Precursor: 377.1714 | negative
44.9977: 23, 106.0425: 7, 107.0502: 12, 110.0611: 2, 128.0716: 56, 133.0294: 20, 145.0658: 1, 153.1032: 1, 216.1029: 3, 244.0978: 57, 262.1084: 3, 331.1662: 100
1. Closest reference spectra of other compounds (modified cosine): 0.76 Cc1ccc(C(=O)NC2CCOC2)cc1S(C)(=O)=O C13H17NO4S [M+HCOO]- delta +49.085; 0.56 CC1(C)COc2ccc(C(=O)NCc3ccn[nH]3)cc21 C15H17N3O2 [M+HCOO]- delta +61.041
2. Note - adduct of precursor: [M+HCOO]-
3. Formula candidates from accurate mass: C15H28ClF3O2 (+0.6 ppm), C14H28F3O3P (+1.1 ppm), C18H24N2O4 (-1.2 ppm), C11H21FN8O3 (+3.4 ppm), C11H21F5N6 (-4.8 ppm); 20 CHNOPSFCl formulas within 5 ppm
4. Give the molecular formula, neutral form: C18H24N2O4
5. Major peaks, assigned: 331.1662 C18H23N2O4-, 262.1084 C14H16NO4-, 244.0978 C14H14NO3-, 216.1029 C13H14NO2-, 133.0294 C8H5O2-, 128.0716 C6H10NO2-, 107.0502 C7H7O-, 106.0425 C7H6O-
6. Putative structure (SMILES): O=C(Cc1cccc(O)c1)N1CCC(C(=O)N2CCOCC2)CC1
7. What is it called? 2-(3-hydroxyphenyl)-1-[4-(morpholine-4-carbonyl)piperidin-1-yl]ethan-1-one
8. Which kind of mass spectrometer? Orbitrap ID-X, MSn scans merged into one pseudo-MS2
9. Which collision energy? NCE 15/20/40/60 merged
